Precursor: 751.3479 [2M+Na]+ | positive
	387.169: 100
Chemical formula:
C22H24N2O3
Formula, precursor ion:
C44H48N4NaO6+
Instrument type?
Bruker timsTOF Pro 2
Which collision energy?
60 eV
Collision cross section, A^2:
279.8
